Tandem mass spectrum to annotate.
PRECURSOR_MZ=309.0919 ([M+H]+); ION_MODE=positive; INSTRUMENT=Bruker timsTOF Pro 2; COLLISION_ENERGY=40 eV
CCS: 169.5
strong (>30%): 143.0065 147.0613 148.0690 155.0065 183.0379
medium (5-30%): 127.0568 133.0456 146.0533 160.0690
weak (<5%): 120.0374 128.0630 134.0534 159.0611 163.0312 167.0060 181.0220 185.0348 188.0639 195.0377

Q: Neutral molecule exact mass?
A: 308.0840
Q: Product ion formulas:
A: 183.0379 C10H9ClF+; 155.0065 C8H5ClF+; 148.0690 C10H9F+; 147.0613 C10H8F+; 146.0533 C10H7F+; 143.0065 C7H5ClF+; 133.0456 C9H6F+
Q: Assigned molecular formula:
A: C14H14ClFN4O
Q: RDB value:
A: 9
Q: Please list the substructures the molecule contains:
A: amide, benzene ring, aryl fluoride, aryl chloride
Q: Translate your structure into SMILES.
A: O=C(Cn1ccnn1)NCC1(c2ccc(F)cc2Cl)CC1
